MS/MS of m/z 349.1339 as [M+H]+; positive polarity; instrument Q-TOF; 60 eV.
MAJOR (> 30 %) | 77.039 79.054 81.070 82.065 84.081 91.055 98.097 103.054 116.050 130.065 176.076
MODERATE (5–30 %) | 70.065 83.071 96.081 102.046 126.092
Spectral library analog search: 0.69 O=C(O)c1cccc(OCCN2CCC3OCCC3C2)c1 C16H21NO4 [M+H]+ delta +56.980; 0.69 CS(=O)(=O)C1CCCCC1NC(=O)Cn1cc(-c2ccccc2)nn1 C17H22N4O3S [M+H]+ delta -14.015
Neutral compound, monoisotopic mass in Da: 348.1256
Best-fit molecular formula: C16H20N4O3S
Deduced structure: O=S1(=O)CCN(C(=O)Cn2cc(-c3ccccc3)nn2)CC1(C)C
